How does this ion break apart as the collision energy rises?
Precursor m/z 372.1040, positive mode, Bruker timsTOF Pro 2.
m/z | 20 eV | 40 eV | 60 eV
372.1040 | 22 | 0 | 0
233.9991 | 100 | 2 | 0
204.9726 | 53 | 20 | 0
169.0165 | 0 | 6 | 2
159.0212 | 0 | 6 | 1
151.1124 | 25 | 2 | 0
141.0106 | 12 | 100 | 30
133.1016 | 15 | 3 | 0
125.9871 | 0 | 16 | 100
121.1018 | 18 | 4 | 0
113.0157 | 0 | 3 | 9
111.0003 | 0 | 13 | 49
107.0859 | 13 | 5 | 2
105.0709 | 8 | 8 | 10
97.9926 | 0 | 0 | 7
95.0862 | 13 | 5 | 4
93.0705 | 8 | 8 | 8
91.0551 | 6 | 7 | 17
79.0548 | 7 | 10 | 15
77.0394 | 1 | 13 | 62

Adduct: [M+H]+
Fragments: 233.9991 C8H9ClNO3S+, 204.9726 C7H6ClO3S+, 151.1124 C10H15O+, 141.0106 C7H6ClO+, 133.1016 C10H13+, 121.1018 C9H13+, 111.0003 C6H4Cl+, 107.0859 C8H11+
Formula: C17H22ClNO4S
Smiles: COc1ccc(Cl)c(S(=O)(=O)N2CC3(CCOCC3)C2C2CC2)c1
